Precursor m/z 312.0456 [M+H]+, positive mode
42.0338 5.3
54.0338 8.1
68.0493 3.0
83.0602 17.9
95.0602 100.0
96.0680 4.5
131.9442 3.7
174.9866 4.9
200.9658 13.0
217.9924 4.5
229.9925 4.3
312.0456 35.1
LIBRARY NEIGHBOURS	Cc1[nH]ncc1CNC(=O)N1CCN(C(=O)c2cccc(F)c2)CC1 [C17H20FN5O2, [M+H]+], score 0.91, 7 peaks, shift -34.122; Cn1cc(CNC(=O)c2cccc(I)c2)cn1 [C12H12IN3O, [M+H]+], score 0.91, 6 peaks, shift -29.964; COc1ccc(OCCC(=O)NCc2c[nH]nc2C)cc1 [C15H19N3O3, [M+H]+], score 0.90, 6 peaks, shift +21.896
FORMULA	C11H14BrN5O
NAME	4-bromo-1,3-dimethyl-N-[(1-methyl-1H-pyrazol-4-yl)methyl]-1H-pyrazole-5-carboxamide
SMILES	Cn1nc(C)c(Br)c1C(=O)NCc1cnn(C)c1
INSTRUMENT	Orbitrap ID-X
COLLISION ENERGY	stepped or merged NCE 20/30/60
